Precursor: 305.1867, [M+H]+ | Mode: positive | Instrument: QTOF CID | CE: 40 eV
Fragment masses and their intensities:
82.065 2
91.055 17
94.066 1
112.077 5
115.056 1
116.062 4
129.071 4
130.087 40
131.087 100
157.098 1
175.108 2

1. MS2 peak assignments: 131.087 C10H11+; 130.087 C6H12NO2+; 129.071 C10H9+; 112.077 C6H10NO+; 91.055 C7H7+
2. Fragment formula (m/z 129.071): C10H9+
3. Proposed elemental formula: C17H24N2O3
4. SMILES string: N1(CC(=O)NC2CCCc3ccccc32)CC(O)CC1CO
